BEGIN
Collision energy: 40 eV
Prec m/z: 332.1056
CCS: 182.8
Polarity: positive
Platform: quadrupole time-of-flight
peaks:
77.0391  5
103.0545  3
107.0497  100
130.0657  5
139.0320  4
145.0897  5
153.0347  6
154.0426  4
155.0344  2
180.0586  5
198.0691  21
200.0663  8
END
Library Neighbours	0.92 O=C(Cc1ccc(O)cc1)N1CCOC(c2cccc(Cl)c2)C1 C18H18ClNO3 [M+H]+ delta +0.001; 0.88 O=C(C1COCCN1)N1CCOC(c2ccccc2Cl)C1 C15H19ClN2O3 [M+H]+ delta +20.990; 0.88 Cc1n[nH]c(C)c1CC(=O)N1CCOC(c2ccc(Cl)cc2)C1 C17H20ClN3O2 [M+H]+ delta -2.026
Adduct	[M+H]+
Formula	C18H18ClNO3
Precursor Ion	C18H19ClNO3+
Fragments	198.0691 C10H13ClNO+; 180.0586 C10H11ClN+; 130.0657 C9H8N+; 107.0497 C7H7O+; 77.0391 C6H5+
Smiles	O=C(Cc1ccc(O)cc1)N1CCOC(c2ccc(Cl)cc2)C1
